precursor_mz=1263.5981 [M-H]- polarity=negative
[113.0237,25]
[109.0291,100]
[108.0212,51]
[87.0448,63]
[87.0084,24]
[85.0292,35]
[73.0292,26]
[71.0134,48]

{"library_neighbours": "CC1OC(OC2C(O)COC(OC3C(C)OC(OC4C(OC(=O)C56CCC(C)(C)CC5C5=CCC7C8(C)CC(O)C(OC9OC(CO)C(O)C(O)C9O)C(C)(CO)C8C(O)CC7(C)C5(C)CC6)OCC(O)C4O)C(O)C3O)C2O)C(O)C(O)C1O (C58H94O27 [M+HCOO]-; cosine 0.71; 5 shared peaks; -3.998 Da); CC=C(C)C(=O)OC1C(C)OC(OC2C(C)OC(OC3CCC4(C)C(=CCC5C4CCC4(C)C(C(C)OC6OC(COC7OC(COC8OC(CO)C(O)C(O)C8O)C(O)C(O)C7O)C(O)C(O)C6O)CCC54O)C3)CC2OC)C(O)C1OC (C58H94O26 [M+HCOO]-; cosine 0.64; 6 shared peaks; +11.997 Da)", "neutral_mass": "1264.6088", "formula": "C60H96O28", "fragments": "113.0237 C5H5O3-, 87.0448 C4H7O2-, 87.0084 C3H3O3-, 85.0292 C4H5O2-, 73.0292 C3H5O2-, 71.0134 C3H3O2-", "diagnostic_ions": "113.0237 = hexuronic-acid or hexose ring fragment", "class": "Prenol lipids / Terpene glycosides", "smiles": "CC(=O)OC1C(OC(=O)C(C)C)C2(CO)C(CC1(C)C)C1=CCC3C4(C)CCC(OC5OC(C)C(OC6OC(C(=O)O)C(O)C(OC7OC(CO)C(O)C(O)C7OC7OC(CO)C(O)C(O)C7O)C6O)C(O)C5O)C(C)(C)C4CCC3(C)C1(C)C(O)C2O", "instrument": "Orbitrap ID-X", "collision_energy": "NCE 60%"}
